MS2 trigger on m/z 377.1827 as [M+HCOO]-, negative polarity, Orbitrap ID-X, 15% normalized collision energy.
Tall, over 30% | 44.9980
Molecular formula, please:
C17H24N4O3
In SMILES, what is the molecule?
CC(=O)NCC1CCn2ncc(C(=O)N3CCOCC34CC4)c2C1
